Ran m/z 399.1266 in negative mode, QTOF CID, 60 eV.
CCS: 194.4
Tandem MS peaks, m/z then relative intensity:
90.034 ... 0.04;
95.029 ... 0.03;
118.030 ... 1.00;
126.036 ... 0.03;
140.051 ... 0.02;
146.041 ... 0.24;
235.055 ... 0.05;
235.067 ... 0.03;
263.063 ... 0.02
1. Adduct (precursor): [M-H]-
2. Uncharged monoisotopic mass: 400.1336
3. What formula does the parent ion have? C23H16FN4O2-
4. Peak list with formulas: 235.067 C15H8FN2-; 146.041 C9H5FN-; 118.030 C7H4NO-; 90.034 C6H4N-
5. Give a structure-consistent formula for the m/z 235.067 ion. C15H8FN2-
6. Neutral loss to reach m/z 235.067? C8H8N2O2
7. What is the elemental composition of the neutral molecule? C23H17FN4O2
8. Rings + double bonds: 17
9. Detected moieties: lactam; phenol; benzene ring; pyridine; pyrazole; aryl fluoride
10. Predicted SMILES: N1(Cc2cccnc2)C(=O)c2[nH]nc(-c3ccccc3O)c2C1c1ccc(F)cc1
